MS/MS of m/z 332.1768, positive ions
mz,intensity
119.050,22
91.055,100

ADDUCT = [M+H]+
FORMULA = C21H21N3O
FRAGMENTS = 119.050 C8H7O+, 91.055 C7H7+
SMILES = O=C(c1cccc(Cn2ccnc2)c1)N1CCC(c2ccccc2)C1
NAME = 1-{[3-(3-phenylpyrrolidine-1-carbonyl)phenyl]methyl}-1H-imidazole
INSTRUMENT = Bruker timsTOF Pro 2
COLLISION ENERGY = 60 eV
CCS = 189.1
